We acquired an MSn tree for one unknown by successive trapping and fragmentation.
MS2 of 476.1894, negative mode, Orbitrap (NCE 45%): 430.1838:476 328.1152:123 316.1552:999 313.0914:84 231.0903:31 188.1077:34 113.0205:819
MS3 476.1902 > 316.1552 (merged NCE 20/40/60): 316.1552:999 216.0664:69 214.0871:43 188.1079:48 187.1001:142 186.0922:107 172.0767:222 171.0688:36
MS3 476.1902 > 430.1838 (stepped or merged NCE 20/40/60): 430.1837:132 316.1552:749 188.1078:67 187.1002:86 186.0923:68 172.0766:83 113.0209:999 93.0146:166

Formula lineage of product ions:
C25H28F2NO6- -(C7H6F2O2)-> C18H22NO4-
C25H28F2NO6- -(CH2O2)-> C24H26F2NO4-
Ion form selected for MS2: [M+HCOO]-. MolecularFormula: C24H27F2NO4. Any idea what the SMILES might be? CC1=C(C(=O)OCC2CCCO2)C(c2ccc(F)c(F)c2)C2=C(CC(C)(C)CC2=O)N1.
